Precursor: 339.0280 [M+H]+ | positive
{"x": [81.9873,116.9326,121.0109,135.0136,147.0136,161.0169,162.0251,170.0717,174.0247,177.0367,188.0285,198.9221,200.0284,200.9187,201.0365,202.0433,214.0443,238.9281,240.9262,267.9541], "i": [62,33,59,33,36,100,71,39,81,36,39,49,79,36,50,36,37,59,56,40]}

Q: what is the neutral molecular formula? C13H15BrN4S
Give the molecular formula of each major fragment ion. 200.0284 C10H6N3S+, 174.0247 C9H6N2S+, 162.0251 C8H6N2S+, 161.0169 C8H5N2S+, 81.9873 C4H2S+
2D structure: CNC1CCN(c2ccc(-c3ccc(Br)s3)nn2)C1
Which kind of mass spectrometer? Bruker timsTOF Pro 2
Energy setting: 60 eV
CCS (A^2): 171.0
